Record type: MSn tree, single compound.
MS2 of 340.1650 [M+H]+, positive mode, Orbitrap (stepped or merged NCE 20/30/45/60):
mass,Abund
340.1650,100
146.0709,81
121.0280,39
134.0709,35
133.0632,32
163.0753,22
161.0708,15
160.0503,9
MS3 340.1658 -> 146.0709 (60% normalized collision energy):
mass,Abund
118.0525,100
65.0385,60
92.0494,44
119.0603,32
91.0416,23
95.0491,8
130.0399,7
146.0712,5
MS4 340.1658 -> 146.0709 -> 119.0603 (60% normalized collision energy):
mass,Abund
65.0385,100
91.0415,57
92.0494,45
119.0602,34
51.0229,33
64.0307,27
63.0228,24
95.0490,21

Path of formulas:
C19H22N3O3+ -(C11H14O3)-> C8H8N3+ -(CHN)-> C7H7N2+
1. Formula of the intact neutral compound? C19H21N3O3
2. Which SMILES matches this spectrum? CCCCOc1cccc(OCC(=O)Nc2nc3ccccc3[nH]2)c1
